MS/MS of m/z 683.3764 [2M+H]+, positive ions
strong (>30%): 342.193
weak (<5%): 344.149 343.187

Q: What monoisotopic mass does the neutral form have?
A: 341.1852
Q: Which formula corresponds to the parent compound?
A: C18H23N5O2
Q: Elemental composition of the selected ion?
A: C36H47N10O4+
Q: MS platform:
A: Bruker timsTOF Pro 2
Q: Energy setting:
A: 20 eV
Q: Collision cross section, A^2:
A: 242.9
